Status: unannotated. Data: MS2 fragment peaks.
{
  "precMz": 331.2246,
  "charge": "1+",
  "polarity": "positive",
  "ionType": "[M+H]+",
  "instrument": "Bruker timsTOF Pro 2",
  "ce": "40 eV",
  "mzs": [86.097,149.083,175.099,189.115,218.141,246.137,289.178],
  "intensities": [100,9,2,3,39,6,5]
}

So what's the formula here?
C17H26N6O
Proposed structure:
Cc1cn2nc(NC3CCN(C(=O)CN(C)C(C)C)C3)ccc2n1
